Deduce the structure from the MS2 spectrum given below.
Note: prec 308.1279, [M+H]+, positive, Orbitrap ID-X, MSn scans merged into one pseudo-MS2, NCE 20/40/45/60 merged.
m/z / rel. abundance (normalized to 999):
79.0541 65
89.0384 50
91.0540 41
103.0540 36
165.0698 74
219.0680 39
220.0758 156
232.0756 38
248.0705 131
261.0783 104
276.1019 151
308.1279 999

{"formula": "C19H17NO3", "smiles": "CCc1ccc(-n2cc(C(=O)OC)c3ccccc3c2=O)cc1"}
